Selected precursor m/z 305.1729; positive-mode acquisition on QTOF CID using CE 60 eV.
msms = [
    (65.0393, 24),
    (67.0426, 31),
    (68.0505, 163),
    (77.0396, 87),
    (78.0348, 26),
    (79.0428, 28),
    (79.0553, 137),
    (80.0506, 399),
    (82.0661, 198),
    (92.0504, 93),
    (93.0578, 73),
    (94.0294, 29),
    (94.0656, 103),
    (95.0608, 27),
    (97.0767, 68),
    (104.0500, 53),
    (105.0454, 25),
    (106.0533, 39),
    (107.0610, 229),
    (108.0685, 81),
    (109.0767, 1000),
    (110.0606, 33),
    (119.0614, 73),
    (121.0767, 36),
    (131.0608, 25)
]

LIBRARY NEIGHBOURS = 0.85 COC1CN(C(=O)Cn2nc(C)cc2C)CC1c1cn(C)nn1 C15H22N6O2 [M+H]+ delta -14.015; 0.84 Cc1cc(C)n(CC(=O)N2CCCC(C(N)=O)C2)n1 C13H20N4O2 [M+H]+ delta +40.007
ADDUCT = [M+H]+
CANDIDATE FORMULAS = C11H21FN6O3 (-1.0 ppm), C14H20N6O2 (+2.8 ppm), C9H18F2N10 (-9.1 ppm), C15H25FO5 (-9.8 ppm); 24 CHNOPSFCl formulas within 10 ppm
FORMULA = C14H20N6O2
PRECURSOR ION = C14H21N6O2+
SMILES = COC1CN(C(=O)Cn2nc(C)cc2C)CC1c1c[nH]nn1
